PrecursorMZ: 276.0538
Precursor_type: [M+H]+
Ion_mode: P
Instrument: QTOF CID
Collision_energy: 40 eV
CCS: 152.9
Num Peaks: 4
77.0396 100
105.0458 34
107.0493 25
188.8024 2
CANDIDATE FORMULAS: C10H13NO6S (+0.6 ppm), C9H3F2N9 (-5.2 ppm), C11H6F5N3 (-6.1 ppm); 38 CHNOPSFCl formulas within 10 ppm
FORMULA: C10H13NO6S
FRAGMENTS: 107.0493 C7H7O+; 77.0396 C6H5+
DIAGNOSTIC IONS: 77.0396 = phenyl
GROUPS: carboxylic acid, alcohol, methoxy, sulfonamide, benzene ring
SMILES: COc1ccccc1S(=O)(=O)NC(CO)C(=O)O
NAME: (2R)-3-hydroxy-2-(2-methoxybenzenesulfonamido)propanoic acid
